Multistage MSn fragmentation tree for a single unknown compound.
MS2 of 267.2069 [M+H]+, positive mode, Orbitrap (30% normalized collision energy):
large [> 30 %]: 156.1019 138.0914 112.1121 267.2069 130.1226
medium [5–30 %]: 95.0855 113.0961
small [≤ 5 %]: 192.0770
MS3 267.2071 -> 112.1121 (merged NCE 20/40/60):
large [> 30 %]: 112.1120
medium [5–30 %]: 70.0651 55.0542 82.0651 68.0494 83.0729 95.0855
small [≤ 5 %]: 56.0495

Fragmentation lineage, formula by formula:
C15H27N2O2+ -(C8H13NO2)-> C7H14N+
1. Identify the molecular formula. C15H26N2O2
2. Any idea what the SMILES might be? CC1(C)CN(C(=O)NCC2=CCCCC2)CCC1O
